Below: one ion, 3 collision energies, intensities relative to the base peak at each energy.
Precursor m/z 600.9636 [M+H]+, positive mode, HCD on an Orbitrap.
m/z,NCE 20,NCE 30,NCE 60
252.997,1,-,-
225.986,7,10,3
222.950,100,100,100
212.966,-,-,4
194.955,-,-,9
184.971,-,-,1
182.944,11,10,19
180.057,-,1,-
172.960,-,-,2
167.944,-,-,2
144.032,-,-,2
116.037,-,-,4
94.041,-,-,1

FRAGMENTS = 222.950 C8H4BrN2O+, 182.944 C7H4BrO+
FORMULA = C25H19Br2ClN4O2
SMILES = O=C(c1cnn2cc(Br)ccc12)N1CCN(C(=O)c2ccc(Br)cc2)C(c2ccc(Cl)cc2)C1
NAME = eIF4A3-IN-2
